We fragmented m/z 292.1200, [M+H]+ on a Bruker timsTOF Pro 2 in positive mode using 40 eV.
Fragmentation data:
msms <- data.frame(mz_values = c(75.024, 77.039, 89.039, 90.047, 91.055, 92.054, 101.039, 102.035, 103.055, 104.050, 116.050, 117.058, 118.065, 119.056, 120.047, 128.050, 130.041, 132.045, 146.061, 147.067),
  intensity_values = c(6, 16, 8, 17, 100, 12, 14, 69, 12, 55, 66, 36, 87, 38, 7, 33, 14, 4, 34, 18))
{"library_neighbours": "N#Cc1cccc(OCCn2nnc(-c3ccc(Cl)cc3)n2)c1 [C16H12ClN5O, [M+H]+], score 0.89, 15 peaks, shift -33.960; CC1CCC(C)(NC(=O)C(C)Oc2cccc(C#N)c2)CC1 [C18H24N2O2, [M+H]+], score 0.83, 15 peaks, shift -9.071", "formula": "C16H13N5O", "rdbe": "13", "groups": "nitrile, benzene ring", "smiles": "c1ccccc1-c1nnn(CCOc2cccc(C#N)c2)n1"}
